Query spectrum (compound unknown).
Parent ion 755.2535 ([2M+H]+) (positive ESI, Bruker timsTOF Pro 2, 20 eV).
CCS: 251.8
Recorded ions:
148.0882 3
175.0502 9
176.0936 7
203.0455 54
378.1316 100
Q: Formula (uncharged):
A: C18H15N7O3
Q: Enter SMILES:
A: O=C(Cn1c(=O)[nH]c2ccccc2c1=O)Nc1ccc(C)c(-n2cnnn2)c1
Q: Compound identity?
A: 2-(2,4-dioxo-1,2,3,4-tetrahydroquinazolin-3-yl)-N-[4-methyl-3-(1H-1,2,3,4-tetrazol-1-yl)phenyl]acetamide
